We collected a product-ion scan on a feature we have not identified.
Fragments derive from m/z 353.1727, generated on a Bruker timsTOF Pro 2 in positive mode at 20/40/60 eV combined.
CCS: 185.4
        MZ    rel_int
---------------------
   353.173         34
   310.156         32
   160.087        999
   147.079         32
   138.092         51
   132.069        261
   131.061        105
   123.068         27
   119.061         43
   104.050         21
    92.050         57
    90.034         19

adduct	[M+H]+
neutral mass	352.1648
precursor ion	C18H21N6O2+
formula	C18H20N6O2
rdbe	12
smiles	COc1ccc(C)cc1NC(=O)CNc1cccc(-n2nnnc2C)c1
